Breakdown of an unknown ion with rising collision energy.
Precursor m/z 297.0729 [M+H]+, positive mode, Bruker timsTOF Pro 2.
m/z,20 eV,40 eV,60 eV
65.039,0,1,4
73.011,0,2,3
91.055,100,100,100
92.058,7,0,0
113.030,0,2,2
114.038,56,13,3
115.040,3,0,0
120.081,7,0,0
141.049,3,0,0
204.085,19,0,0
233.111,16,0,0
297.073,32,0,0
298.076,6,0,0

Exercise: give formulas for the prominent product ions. 114.038 C5H8NS+, 91.055 C7H7+. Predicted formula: C13H16N2O2S2. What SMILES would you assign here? Cc1cnc(CCNS(=O)(=O)Cc2ccccc2)s1.
